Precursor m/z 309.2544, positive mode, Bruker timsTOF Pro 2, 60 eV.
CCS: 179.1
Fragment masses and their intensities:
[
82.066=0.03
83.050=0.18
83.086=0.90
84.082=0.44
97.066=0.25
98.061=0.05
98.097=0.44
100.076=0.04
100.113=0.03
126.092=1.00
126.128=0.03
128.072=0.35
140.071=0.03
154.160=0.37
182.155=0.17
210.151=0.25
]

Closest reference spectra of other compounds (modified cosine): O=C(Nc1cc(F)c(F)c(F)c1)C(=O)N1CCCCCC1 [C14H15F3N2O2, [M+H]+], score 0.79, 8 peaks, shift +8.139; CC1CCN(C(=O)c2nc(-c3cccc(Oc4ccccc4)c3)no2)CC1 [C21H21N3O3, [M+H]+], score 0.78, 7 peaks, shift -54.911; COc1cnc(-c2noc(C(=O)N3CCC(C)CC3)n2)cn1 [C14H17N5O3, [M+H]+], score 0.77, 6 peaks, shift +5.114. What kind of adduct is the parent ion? [M+H]+. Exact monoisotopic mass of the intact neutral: 308.2464. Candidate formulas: C11H32N8S (+0.2 ppm), C18H32N2O2 (+2.4 ppm), C13H33ClN6 (+5.2 ppm), C11H29FN8O (+7.4 ppm), C13H30F2N6 (-9.3 ppm); 6 CHNOPSFCl formulas within 10 ppm. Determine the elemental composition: C18H32N2O2. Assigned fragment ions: 126.092 C7H12NO+, 98.097 C6H12N+, 83.086 C6H11+. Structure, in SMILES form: CC(C(=O)N1CCC(C)(C)C1)C(C)C(=O)N1CCC(C)(C)C1.
